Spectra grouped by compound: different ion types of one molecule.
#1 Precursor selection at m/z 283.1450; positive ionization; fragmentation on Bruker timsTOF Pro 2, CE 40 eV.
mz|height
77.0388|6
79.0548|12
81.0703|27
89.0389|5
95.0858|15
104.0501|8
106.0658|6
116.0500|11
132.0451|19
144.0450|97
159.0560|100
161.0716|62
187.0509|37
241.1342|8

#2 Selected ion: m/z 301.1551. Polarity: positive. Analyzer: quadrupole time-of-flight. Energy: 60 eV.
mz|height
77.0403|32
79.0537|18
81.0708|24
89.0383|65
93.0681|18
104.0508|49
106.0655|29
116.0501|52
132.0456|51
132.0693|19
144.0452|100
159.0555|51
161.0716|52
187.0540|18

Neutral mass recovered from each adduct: 300.1483 from 283.1450 as [M+H-H2O]+, 300.1478 from 301.1551 as [M+H]+.
{"formula": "C17H20N2O3", "fragments": "from the [M+H-H2O]+ precursor, 187.0509 C10H7N2O2+, 161.0716 C9H9N2O+, 159.0560 C9H7N2O+, 144.0450 C9H6NO+, 81.0703 C6H9+", "name": "2-(1-hydroxycyclohexyl)-N-[3-(1,3-oxazol-2-yl)phenyl]acetamide", "smiles": "O=C(CC1(O)CCCCC1)Nc1cccc(-c2ncco2)c1"}
